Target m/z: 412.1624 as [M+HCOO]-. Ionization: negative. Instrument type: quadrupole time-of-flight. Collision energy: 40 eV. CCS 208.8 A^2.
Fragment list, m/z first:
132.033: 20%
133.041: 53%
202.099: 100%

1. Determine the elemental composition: C19H21N5O3
2. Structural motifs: methoxy, urea, benzene ring, pyridine, piperazine
3. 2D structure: N1(c2nc3ccccc3o2)CCN(C(=O)NCc2ccc(OC)nc2)CC1
